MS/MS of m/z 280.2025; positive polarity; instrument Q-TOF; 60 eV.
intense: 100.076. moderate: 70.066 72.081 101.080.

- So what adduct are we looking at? [M+H]+
- Anyone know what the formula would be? C15H25N3O2
- Functional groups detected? tertiary amine; morpholine
- Suggested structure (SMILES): CC(C)c1nnc(CN2CCOCC2CC2CCC2)o1
